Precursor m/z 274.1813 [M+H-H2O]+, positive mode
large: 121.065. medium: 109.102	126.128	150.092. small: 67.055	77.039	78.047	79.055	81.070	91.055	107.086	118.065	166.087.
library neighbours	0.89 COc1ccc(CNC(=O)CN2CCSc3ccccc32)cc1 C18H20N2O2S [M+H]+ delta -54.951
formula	C17H25NO3
smiles	COc1ccc(CC(=O)NCC2(O)CCCCCC2)cc1
instrument	Bruker timsTOF Pro 2
collision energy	40 eV
